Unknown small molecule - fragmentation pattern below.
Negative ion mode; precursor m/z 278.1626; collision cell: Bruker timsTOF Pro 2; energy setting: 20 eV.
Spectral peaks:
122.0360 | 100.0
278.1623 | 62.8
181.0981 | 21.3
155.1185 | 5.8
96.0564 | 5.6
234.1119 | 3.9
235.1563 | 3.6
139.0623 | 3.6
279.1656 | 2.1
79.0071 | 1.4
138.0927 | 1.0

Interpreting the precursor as [M-H]- gives M = 278.1626 + 1.0073, i.e. 279.1699 Da.
7 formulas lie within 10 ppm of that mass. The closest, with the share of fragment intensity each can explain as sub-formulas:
C13H21N5O2 +1.3 ppm, 99%
C10H22FN5O3 -2.8 ppm, 14%
C13H29NOS2 +2.9 ppm, 26%
C8H22ClN9 +4.3 ppm, 96%
C11H26N3O3P -4.7 ppm, 17%
The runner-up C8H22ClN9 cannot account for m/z 235.1563, which C13H21N5O2 explains as C12H19N4O-.
Top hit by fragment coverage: C13H21N5O2 [+1.3 ppm, RDBE 6]
Main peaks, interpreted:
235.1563 C12H19N4O-, loss of isocyanic acid (CHNO)
234.1119 C11H14N4O2-, loss of C2H6N
181.0981 C9H13N2O2-, loss of C4H7N3
155.1185 C8H15N2O-, loss of C5H5N3O
139.0623 C5H7N4O-, loss of C8H13NO
122.0360 C5H4N3O-, loss of C8H16N2O
96.0564 C4H6N3-, loss of C9H14N2O2
Substructure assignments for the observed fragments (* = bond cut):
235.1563 *CCN(C(=O)Cc1cnnn1C)C(*)CC(C)C
234.1119 *C(=O)C(CC(C)C)N(*)C(=O)Cc1cnnn1C
181.0981 *C(=O)N1CCNC(=O)C1CC(C)C
155.1185 *N1CCNC(=O)C1CC(C)C
Pretty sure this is CC(C)CC1C(=O)NCCN1C(=O)Cc1cnnn1C - formula checks out as C13H21N5O2.
